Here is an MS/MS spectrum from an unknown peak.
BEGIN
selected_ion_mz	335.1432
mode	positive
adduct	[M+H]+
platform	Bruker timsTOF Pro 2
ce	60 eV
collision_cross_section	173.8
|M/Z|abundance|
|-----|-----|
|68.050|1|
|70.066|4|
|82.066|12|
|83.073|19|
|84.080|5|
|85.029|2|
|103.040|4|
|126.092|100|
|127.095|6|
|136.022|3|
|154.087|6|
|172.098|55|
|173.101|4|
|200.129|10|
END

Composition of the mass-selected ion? C17H23N2O3S+. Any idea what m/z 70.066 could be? C4H8N+. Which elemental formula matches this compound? C17H22N2O3S. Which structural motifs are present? ester; alcohol; tertiary amine; benzene ring; pyrrolidine; thiazole. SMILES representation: CCOC(=O)C(C)(O)CN1CCCC1c1nc2ccccc2s1. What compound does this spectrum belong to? ethyl 3-[2-(1,3-benzothiazol-2-yl)pyrrolidin-1-yl]-2-hydroxy-2-methylpropanoate.
